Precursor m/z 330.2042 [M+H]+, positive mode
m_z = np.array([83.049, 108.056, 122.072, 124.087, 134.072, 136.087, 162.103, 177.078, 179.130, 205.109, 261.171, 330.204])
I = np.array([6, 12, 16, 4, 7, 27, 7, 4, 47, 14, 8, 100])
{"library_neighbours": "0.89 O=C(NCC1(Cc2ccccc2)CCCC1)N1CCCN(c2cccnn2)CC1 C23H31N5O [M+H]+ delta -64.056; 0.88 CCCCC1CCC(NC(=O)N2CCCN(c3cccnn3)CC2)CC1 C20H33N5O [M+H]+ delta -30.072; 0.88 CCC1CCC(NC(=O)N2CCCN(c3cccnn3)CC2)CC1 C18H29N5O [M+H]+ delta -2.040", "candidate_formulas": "C16H23N7O (+1.6 ppm), C13H29F2N3O2S (+6.3 ppm), C12H29ClFN5O2 (-7.5 ppm), C15H30F3NOS (-9.4 ppm); 23 CHNOPSFCl formulas within 10 ppm", "formula": "C16H23N7O", "fragments": "179.130 C9H15N4+, 136.087 C7H10N3+, 122.072 C6H8N3+", "groups": "amide", "smiles": "CC(C)C(C(=O)N1CCCN(c2cccnn2)CC1)n1cncn1", "name": "3-methyl-1-[4-(pyridazin-3-yl)-1,4-diazepan-1-yl]-2-(1H-1,2,4-triazol-1-yl)butan-1-one", "instrument": "Bruker timsTOF Pro 2", "collision_energy": "stepped 20/40/60 eV", "ccs": "168.2"}
